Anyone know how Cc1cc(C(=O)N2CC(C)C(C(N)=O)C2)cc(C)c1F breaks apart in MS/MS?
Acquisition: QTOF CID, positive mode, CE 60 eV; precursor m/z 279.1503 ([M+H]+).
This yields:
MAJOR [30-100%]: 77.0399; 103.0553; 123.0615
MODERATE [5-30%]: 95.0301; 97.0460; 101.0394; 102.0473; 151.0577
